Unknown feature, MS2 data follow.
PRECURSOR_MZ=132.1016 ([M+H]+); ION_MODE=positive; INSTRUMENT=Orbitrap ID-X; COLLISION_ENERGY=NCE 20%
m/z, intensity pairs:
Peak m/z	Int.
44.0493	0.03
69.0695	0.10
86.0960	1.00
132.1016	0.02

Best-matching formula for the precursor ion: C6H14NO2+. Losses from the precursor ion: CH2O2 (formic acid (or H2O + CO)) to 86.0960. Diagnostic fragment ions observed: 86.0960 = leucine/isoleucine immonium. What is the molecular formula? C6H13NO2. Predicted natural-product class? Amino acids and Peptides > Small peptides > Aminoacids. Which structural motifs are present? carboxylic acid, primary amine. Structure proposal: CCC(C)C(N)C(=O)O. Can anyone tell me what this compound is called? l-isoleucine. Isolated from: Caenorhabditis elegans, Homo sapiens, Escherichia coli and others.
